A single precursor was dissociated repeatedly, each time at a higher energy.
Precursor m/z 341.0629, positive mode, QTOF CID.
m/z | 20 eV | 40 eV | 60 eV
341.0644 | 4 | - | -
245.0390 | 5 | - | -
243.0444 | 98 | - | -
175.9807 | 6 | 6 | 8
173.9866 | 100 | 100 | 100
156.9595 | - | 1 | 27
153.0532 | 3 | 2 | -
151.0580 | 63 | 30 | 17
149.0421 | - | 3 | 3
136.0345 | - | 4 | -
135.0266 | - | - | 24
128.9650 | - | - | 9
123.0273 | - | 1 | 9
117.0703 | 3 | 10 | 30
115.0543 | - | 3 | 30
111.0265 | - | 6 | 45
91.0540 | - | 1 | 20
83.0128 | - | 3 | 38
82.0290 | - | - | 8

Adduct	[M+H]+
Formula	C14H16N2O4S2
Smiles	Cc1ccc(C2CCCN2C(=O)c2coc(S(N)(=O)=O)c2)s1
